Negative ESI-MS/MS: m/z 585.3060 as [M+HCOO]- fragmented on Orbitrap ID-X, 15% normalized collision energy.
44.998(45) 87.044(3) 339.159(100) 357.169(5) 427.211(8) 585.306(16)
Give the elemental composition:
C32H44O7
Which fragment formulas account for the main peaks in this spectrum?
427.211 C25H31O6-, 357.169 C21H25O5-, 339.159 C21H23O4-, 44.998 CHO2-
Chemical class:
Lipids and lipid-like molecules > Steroids and steroid derivatives > Pregnane steroids
Functional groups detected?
ester; ketone; alcohol; steroid-type tetracycle
Inferred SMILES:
CC(C)C(=O)OCC(=O)C12OC(C3CCCCC3)OC1CC1C3CCC4=CC(=O)C=CC4(C)C3C(O)CC12C
Which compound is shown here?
Ciclesonide
